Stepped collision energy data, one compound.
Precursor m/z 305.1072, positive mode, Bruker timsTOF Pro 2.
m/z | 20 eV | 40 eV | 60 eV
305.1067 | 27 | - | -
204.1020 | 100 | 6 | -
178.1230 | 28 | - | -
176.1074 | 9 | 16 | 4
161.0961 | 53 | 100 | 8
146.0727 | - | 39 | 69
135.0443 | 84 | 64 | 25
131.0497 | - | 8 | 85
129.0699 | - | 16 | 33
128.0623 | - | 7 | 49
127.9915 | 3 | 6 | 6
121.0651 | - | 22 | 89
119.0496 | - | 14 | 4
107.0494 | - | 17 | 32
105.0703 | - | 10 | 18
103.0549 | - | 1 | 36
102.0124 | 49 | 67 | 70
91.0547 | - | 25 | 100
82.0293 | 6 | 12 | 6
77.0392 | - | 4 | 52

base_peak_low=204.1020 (C12H14NO2+); base_peak_high=91.0547 (C7H7+)
{"adduct": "[M+H]+", "fragments": "204.1020 C12H14NO2+, 178.1230 C11H16NO+, 176.1074 C11H14NO+, 161.0961 C11H13O+, 131.0497 C9H7O+, 129.0699 C10H9+, 128.0623 C10H8+, 121.0651 C8H9O+", "formula": "C14H16N4O2S", "smiles": "COc1cccc(C2CCCN2C(=O)Nc2nncs2)c1"}
